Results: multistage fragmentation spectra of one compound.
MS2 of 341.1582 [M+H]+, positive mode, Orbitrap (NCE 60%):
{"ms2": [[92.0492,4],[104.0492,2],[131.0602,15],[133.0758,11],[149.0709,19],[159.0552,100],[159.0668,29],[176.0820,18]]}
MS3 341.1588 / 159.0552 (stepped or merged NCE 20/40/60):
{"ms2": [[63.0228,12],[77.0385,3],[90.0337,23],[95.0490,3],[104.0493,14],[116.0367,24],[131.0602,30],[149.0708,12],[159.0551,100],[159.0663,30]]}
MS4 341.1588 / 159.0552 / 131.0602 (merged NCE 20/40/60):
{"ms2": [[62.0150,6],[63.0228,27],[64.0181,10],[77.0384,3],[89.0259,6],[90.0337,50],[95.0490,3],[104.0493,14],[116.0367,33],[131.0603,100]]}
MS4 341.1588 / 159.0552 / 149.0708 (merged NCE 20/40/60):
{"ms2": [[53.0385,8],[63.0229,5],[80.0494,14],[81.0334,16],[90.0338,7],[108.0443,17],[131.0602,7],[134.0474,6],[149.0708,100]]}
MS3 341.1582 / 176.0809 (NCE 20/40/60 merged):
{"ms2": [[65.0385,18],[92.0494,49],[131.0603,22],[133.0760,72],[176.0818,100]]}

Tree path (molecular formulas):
C16H20F3N4O+, minus C7H13F3N2 gives C9H7N2O+, minus CO gives C8H7N2+
C16H20F3N4O+, minus C7H10F3N gives C9H10N3O+
1. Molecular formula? C16H19F3N4O
2. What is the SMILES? Cn1cnc2cc(C(=O)NC3CCN(CC(F)(F)F)CC3)ccc21
